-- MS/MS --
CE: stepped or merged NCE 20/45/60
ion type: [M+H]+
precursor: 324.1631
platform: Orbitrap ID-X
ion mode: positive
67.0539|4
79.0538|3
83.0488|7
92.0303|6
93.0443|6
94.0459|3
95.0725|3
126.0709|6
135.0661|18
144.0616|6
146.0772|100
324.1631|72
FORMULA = C15H19F2N5O
SMILES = Cc1cncnc1-c1noc(CC2CCN(CC(F)F)CC2)n1
